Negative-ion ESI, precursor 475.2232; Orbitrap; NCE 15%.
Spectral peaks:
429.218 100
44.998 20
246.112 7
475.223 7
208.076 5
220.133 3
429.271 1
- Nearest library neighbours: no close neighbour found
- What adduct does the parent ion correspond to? [M+HCOO]-
- Formula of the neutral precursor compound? C27H30N2O3
- MS2 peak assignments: 429.218 C27H29N2O3-; 246.112 C14H16NO3-; 220.133 C13H18NO2-; 208.076 C14H10NO-
- Resolved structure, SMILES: O=C(NCC(O)(c1ccccc1)C1CCOCC1)NC(c1ccccc1)c1ccccc1
